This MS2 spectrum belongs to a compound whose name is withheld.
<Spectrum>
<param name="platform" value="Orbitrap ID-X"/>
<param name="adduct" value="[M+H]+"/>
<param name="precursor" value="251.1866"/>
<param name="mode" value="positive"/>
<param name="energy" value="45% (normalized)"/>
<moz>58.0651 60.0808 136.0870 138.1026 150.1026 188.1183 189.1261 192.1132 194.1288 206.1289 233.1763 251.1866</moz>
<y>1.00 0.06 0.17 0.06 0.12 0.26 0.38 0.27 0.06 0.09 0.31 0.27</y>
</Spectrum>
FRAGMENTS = 233.1763 C13H21N4+, 189.1261 C11H15N3+, 58.0651 C3H8N+
NEUTRAL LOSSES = H2O (water) to 233.1763
DIAGNOSTIC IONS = 58.0651 = dimethyliminium
FORMULA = C13H22N4O
SMILES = CCc1cc(N2CCC(O)(CN(C)C)C2)ncn1
